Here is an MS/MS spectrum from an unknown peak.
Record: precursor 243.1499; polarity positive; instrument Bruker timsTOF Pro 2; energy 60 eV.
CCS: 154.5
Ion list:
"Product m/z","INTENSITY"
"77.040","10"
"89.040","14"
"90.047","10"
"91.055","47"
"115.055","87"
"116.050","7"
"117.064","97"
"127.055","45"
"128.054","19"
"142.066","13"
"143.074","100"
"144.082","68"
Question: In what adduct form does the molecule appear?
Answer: [M+H]+
Question: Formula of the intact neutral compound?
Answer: C15H18N2O
Question: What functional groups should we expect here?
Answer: amide; benzene ring; indole
Question: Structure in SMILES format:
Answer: CC1CC1C(=O)NCCc1c[nH]c2ccccc12
Question: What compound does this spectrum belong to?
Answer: N-[2-(1H-indol-3-yl)ethyl]-2-methylcyclopropane-1-carboxamide
